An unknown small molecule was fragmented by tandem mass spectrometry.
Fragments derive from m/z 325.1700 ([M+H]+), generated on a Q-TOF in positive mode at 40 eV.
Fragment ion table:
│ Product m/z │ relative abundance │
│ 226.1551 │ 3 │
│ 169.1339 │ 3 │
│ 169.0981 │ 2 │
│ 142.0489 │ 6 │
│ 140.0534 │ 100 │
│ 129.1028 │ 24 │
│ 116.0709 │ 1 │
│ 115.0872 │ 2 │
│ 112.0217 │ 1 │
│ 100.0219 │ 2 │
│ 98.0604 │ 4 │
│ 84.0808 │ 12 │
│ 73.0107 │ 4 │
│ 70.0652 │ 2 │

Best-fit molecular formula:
C15H24N4O2S
Connectivity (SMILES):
Cc1csc(C(C)(C)NCC(=O)NC2CCCCNC2=O)n1
Chemical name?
2-{[2-(4-methyl-1,3-thiazol-2-yl)propan-2-yl]amino}-N-(2-oxoazepan-3-yl)acetamide
